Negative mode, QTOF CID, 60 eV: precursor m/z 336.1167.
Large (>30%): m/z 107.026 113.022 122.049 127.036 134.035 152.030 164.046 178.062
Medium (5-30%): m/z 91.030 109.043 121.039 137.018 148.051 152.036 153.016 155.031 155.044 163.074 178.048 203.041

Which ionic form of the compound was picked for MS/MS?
[M-H]-
Exact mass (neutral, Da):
337.1238
Looking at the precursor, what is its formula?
C16H16F2N3O3-
Major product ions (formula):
178.062 C8H8N3O2-, 178.048 C10H6F2N-, 164.046 C7H6N3O2-, 152.030 C8H4F2N-, 134.035 C6H4N3O-, 127.036 C7H5F2-, 122.049 C6H6N2O-, 113.022 C6H3F2-
Fragment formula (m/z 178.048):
C10H6F2N-
Which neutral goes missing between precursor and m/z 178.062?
C8H8F2O
Composition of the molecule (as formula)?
C16H17F2N3O3
What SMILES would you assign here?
COCc1nc(O)cc(N2CCOC(c3ccc(F)c(F)c3)C2)n1
Name:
6-[2-(3,4-difluorophenyl)morpholin-4-yl]-2-(methoxymethyl)pyrimidin-4-ol
